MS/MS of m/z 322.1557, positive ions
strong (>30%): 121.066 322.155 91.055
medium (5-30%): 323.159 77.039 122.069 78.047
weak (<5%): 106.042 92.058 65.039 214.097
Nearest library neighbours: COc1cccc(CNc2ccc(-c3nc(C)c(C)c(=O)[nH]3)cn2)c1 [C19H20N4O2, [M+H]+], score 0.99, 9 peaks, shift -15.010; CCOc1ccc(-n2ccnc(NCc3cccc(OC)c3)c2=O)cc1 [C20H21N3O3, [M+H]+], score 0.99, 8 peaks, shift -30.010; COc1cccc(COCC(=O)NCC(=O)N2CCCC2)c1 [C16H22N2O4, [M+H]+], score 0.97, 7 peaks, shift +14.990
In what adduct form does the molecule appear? [M+H]+
Which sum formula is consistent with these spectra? C19H19N3O2
Peak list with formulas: 121.066 C8H9O+, 91.055 C7H7+, 77.039 C6H5+
Suggested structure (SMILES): O(C)c1cccc(CNc2nccn(-c3cccc(C)c3)c2=O)c1
Which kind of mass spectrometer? Bruker timsTOF Pro 2
Energy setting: stepped 20/40/60 eV
CCS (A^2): 181.4
